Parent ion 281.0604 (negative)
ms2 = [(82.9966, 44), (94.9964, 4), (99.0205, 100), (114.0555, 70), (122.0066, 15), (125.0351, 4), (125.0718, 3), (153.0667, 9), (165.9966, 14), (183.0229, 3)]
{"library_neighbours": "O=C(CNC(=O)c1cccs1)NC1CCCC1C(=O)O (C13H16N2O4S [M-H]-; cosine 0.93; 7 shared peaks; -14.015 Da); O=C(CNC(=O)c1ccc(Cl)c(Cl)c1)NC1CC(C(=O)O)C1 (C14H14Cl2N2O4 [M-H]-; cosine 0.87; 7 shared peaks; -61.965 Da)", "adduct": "[M-H]-", "neutral_mass": "282.0674", "formula": "C12H14N2O4S", "precursor_ion": "C12H13N2O4S-", "smiles": "O=C(CNC(=O)c1cccs1)NC1CC(C(=O)O)C1", "instrument": "Bruker timsTOF Pro 2", "collision_energy": "40 eV", "ccs": "162.0"}
